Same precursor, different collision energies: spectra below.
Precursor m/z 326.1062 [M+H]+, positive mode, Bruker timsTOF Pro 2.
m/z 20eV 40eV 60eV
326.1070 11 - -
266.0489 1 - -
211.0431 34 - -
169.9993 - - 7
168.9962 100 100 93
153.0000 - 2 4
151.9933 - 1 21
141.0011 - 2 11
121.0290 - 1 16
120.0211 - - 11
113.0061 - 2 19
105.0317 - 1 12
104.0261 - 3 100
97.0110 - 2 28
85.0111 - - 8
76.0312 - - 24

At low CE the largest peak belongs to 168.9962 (C7H5O3S+); by high CE, 104.0261 (C7H4O+) is largest.
Major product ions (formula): 211.0431 C10H11O3S+, 168.9962 C7H5O3S+, 151.9933 C7H4O2S+, 141.0011 C6H5O2S+, 113.0061 C5H5OS+, 104.0261 C7H4O+, 97.0110 C5H5S+, 76.0312 C6H4+
Chemical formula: C15H19NO5S
Assigned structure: CC(C)S(=O)(=O)c1ccccc1C(=O)N1CCC(C(=O)O)C1
